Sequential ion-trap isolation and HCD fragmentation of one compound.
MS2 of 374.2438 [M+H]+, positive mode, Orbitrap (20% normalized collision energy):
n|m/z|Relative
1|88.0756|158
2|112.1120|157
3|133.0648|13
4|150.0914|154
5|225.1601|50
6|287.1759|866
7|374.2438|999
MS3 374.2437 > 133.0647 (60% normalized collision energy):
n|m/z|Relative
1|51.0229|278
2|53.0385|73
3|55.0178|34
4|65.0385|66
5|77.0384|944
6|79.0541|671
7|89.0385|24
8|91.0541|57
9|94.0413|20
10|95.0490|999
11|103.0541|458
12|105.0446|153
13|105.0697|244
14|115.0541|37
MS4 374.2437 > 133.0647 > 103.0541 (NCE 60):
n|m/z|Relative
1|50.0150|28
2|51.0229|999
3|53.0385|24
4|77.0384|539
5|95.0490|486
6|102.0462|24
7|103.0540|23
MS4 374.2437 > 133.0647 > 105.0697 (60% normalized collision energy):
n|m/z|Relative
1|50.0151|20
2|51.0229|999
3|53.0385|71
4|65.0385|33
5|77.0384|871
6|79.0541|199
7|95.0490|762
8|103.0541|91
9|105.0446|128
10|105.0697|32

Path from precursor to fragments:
C21H32N3O3+ -(C12H23N3O2)-> C9H9O+ -(CH2O)-> C8H7+
C21H32N3O3+ -(C12H23N3O2)-> C9H9O+ -(CO)-> C8H9+
Formula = C21H31N3O3
Smiles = c12ccccc1CC(NC(=O)NCC1(N3CCOCC3)CCCCC1)CO2
